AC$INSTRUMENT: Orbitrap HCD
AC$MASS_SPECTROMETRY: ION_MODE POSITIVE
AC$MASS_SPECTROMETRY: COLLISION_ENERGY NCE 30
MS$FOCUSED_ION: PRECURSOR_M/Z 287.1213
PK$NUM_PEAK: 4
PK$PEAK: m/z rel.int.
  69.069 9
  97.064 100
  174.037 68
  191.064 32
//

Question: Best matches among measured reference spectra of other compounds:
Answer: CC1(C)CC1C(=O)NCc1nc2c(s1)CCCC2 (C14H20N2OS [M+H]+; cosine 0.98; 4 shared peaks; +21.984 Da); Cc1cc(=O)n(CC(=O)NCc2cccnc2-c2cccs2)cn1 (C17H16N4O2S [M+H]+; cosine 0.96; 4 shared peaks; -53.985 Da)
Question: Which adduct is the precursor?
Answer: [M+H]+
Question: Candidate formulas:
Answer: C16H18N2OS (+0.1 ppm), C11H18F4N2S (+4.7 ppm), C11H13F3N6 (-4.7 ppm); 13 CHNOPSFCl formulas within 5 ppm
Question: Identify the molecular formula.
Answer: C16H18N2OS
Question: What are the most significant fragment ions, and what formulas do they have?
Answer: 191.064 C10H11N2S+; 174.037 C10H8NS+; 97.064 C6H9O+; 69.069 C5H9+
Question: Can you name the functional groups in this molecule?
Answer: amide; benzene ring; thiazole
Question: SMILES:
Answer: c1ccccc1-c1nc(CNC(=O)C2CC2(C)C)cs1
